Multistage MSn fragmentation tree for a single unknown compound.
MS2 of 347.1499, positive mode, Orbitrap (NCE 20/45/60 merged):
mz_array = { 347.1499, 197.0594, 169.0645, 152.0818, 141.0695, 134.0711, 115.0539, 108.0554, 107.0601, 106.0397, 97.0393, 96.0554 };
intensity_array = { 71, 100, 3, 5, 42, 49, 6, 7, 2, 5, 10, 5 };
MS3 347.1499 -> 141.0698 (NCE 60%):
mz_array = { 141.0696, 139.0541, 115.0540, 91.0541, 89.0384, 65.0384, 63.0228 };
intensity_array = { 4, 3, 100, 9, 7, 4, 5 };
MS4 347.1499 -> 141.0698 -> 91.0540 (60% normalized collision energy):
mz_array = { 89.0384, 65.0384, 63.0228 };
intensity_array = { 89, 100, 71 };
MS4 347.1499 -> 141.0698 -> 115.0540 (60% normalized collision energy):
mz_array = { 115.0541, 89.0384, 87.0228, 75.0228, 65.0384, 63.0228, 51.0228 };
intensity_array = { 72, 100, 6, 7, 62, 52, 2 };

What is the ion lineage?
C20H19N4O2+ -(C9H10N4O2)-> C11H9+ -(C4H2)-> C7H7+
C20H19N4O2+ -(C9H10N4O2)-> C11H9+ -(C2H2)-> C9H7+
Question: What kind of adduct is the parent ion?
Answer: [M+H]+
Question: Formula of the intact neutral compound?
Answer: C20H18N4O2
Question: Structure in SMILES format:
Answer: O=C(c1ccc(Oc2ccccc2)cc1)N1CC(Nc2ncccn2)C1
